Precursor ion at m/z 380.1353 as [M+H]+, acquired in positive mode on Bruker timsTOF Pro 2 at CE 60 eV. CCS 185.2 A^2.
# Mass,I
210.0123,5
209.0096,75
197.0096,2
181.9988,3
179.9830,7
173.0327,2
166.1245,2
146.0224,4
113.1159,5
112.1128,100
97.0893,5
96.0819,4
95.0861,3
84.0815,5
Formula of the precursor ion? C16H22ClF3N3O2+. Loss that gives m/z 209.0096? C9H17NO2. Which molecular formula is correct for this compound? C16H21ClF3N3O2. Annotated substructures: amide; alcohol; aniline nitrogen; pyridine; pyrrolidine; trifluoromethyl; aryl chloride. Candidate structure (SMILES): CC(C)(O)C1CCCN1C(=O)CCNc1ncc(C(F)(F)F)cc1Cl.
